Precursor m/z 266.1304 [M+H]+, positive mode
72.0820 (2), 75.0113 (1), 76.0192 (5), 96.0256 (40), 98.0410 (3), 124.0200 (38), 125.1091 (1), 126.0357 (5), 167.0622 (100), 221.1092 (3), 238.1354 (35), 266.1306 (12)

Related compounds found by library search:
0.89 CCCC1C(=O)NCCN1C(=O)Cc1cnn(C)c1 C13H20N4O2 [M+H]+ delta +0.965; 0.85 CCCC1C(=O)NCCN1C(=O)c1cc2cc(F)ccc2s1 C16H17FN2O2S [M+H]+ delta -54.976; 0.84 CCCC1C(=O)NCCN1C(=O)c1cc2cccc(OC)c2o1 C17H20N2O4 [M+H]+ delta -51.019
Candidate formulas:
C14H20NO2P (-0.2 ppm), C13H16FN3O2 (+1.8 ppm), C16H15N3O (+6.1 ppm), C13H19N3OS (-6.6 ppm), C8H19N5O3S (+8.5 ppm); 11 CHNOPSFCl formulas within 10 ppm
Molecular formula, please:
C13H16FN3O2
Identify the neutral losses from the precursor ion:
CO (carbon monoxide) to 238.1354
Substructure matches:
amide, lactam, pyridine, piperazine, aryl fluoride
Canonical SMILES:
CCCC1C(=O)NCCN1C(=O)c1cncc(F)c1
Which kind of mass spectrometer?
Bruker timsTOF Pro 2
Energy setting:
20/40/60 eV combined
Collision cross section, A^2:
164.2
